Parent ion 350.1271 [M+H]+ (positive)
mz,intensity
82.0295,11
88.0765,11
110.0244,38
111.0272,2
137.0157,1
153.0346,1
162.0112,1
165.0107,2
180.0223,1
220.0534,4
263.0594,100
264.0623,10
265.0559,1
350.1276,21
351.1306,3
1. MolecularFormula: C17H20ClN3O3
2. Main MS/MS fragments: 263.0594 C13H12ClN2O2+, 220.0534 C12H11ClNO+, 110.0244 C5H4NO2+, 88.0765 C4H10NO+, 82.0295 C4H4NO+
3. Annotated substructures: amide; tertiary amine; benzene ring; morpholine; aryl chloride
4. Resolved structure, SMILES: Cc1cc(C(=O)NCC(c2cccc(Cl)c2)N2CCOCC2)on1
5. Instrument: Bruker timsTOF Pro 2
6. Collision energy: 20/40/60 eV combined
7. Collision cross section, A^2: 183.8
